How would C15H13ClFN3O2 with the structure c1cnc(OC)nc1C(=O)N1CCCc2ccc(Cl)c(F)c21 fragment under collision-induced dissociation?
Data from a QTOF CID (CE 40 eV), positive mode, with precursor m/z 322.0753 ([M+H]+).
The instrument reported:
{81.0457=8,82.0298=6,82.0537=8,95.0248=4,109.0404=100,110.0480=29,111.0560=19,149.0639=6,161.0644=3,168.0026=3,177.0594=4,180.0023=10,183.9970=12,184.0335=12,185.0406=8,199.0564=4,237.0236=8,266.0500=3,294.0812=10,322.0759=3}
